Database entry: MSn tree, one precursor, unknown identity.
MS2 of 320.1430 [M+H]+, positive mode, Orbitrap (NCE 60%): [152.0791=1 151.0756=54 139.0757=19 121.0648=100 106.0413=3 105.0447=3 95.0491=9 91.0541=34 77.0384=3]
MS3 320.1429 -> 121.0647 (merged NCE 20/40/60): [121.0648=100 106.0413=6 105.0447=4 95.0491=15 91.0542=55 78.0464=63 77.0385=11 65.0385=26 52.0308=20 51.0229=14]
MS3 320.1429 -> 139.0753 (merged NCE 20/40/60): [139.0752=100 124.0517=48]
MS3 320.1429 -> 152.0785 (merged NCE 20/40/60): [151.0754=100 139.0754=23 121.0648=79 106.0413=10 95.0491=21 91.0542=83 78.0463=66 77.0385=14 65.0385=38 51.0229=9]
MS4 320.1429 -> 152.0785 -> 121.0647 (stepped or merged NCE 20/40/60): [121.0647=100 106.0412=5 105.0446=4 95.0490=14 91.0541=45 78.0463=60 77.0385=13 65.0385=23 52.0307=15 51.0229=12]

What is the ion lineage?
C16H22N3O2S+ -(C8H13N3OS)-> C8H9O+
C16H22N3O2S+ -(C8H11N3S)-> C8H11O2+
Q: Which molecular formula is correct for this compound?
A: C16H21N3O2S
Q: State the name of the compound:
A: N-(2,4-dimethoxybenzyl)-N-[3-(2-pyrimidinylsulfanyl)propyl]amine
Q: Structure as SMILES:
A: COc1ccc(CNCCCSc2ncccn2)c(OC)c1
